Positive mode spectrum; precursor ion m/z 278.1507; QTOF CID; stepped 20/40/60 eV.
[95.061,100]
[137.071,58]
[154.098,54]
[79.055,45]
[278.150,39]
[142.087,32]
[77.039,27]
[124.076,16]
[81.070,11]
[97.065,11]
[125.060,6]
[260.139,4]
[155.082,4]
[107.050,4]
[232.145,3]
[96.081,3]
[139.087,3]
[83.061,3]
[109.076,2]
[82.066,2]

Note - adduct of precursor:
[M+H]+
What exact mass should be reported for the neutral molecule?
277.1426
Candidate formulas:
C14H19N3O3 (+2.8 ppm), C9H20ClN7O (+5.9 ppm), C8H20N7O2P (+6.5 ppm), C9H19F4N3O2 (+7.5 ppm); 12 CHNOPSFCl formulas within 10 ppm
Which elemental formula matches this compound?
C14H19N3O3
Major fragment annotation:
154.098 C7H12N3O+, 142.087 C7H12NO2+, 137.071 C7H9N2O+, 124.076 C7H10NO+, 95.061 C5H7N2+, 81.070 C6H9+, 79.055 C6H7+, 77.039 C6H5+
Can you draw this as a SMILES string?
C12CC1C(C(=O)O)CC2NC(=O)CCc1cnn(C)c1
